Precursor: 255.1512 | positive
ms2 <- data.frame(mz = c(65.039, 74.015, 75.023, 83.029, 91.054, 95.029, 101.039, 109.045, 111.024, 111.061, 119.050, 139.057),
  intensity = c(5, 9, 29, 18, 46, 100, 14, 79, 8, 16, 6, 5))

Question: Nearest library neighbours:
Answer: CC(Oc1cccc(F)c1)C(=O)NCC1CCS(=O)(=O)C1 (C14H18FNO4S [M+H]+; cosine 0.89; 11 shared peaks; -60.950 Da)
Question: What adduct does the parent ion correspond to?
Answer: [M+H]+
Question: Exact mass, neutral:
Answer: 254.1431
Question: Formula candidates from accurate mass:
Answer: C6H19FN8S (+0.7 ppm), C11H24FO3P (-3.1 ppm), C13H19FN2O2 (+3.4 ppm), C16H18N2O (+7.9 ppm); 12 CHNOPSFCl formulas within 10 ppm
Question: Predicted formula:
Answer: C13H19FN2O2
Question: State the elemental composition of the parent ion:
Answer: C13H20FN2O2+
Question: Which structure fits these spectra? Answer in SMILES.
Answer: C(COc1ccc(F)cc1)N(CC(N)=O)C(C)C
Question: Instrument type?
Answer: Bruker timsTOF Pro 2
Question: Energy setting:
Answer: 60 eV
Question: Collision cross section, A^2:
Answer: 159.0
